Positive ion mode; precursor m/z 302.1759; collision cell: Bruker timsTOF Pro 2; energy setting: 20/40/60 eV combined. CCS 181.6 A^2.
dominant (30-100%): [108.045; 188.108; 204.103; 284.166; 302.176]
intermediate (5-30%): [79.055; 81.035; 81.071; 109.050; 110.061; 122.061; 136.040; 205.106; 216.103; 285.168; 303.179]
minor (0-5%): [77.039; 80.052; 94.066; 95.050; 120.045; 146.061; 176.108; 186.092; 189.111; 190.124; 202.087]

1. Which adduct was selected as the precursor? [M+H]+
2. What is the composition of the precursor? C18H24NO3+
3. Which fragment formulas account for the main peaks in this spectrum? 284.166 C18H22NO2+, 216.103 C13H14NO2+, 204.103 C12H14NO2+, 188.108 C12H14NO+, 136.040 C7H6NO2+, 122.061 C7H8NO+, 108.045 C6H6NO+, 81.071 C6H9+
4. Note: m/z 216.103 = C13H14NO2+
5. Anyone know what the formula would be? C18H23NO3
6. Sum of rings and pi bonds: 8
7. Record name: N-(4-{[(1R,2R)-2-hydroxycyclohexyl]oxy}phenyl)cyclopent-3-ene-1-carboxamide
8. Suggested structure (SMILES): O=C(Nc1ccc(OC2CCCCC2O)cc1)C1CC=CC1
